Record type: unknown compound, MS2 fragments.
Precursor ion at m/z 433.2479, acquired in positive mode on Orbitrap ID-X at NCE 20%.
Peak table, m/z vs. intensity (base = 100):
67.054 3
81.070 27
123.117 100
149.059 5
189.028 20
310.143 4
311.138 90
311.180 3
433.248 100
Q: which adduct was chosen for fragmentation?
[M+H]+
What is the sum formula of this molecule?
C22H32F4N2O2
Name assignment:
N,N'-bis[1-(bicyclo[2.2.1]hept-2-yl)ethyl]-2,2,3,3-tetrafluorobutanediamide
Enter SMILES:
CC(NC(=O)C(F)(F)C(F)(F)C(=O)NC(C)C1CC2CCC1C2)C1CC2CCC1C2
